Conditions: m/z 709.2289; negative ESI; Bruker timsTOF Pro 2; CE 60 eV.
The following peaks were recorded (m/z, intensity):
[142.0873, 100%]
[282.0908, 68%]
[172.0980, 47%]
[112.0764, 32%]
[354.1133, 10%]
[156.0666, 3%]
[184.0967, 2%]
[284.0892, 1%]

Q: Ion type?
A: [2M-H]-
Q: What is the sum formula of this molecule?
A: C17H22ClNO5
Q: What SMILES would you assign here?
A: O=C(O)CCN(C(=O)COCc1ccccc1Cl)C1CCOCC1
